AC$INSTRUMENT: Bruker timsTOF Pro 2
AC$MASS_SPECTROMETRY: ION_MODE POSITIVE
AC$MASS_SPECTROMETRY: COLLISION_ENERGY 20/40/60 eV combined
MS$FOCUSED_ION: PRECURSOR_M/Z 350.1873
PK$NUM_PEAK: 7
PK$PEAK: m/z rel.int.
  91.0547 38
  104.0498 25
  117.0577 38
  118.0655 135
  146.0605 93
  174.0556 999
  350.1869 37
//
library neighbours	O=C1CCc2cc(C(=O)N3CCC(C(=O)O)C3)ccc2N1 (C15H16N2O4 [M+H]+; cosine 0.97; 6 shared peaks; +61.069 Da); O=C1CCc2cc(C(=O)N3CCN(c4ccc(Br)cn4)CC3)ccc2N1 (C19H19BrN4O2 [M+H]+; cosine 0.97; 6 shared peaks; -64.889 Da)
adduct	[M+H]+
formula	C21H23N3O2
precursor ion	C21H24N3O2+
fragments	174.0556 C10H8NO2+; 146.0605 C9H8NO+; 118.0655 C8H8N+; 117.0577 C8H7N+; 91.0547 C7H7+
groups	amide, lactam, aniline nitrogen, benzene ring, piperazine
name	6-[4-(3-methylphenyl)piperazine-1-carbonyl]-1,2,3,4-tetrahydroquinolin-2-one
smiles	Cc1cccc(N2CCN(C(=O)c3ccc4c(c3)CCC(=O)N4)CC2)c1
